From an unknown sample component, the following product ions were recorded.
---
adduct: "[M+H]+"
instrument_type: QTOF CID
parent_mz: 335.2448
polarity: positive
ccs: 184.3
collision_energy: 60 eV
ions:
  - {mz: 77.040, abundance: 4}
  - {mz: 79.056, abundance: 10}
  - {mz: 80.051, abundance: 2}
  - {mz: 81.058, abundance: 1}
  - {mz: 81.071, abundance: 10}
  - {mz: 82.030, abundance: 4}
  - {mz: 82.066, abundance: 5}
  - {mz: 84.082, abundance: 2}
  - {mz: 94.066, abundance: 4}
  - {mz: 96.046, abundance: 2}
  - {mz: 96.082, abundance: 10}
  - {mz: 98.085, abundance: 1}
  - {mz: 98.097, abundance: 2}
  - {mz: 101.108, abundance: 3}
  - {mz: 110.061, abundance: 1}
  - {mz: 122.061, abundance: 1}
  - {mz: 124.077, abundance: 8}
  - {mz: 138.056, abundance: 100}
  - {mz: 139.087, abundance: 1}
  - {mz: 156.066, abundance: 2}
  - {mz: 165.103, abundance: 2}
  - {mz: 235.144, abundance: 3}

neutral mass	334.2369
precursor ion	C18H31N4O2+
fragments	138.056 C7H8NO2+; 124.077 C7H10NO+; 96.082 C6H10N+; 81.071 C6H9+; 79.056 C6H7+
formula	C18H30N4O2
rdbe	6
groups	amide, tertiary amine, piperazine
smiles	CC(C)c1cc(C(=O)N2CCCCC(N3CCN(C)CC3)C2)no1
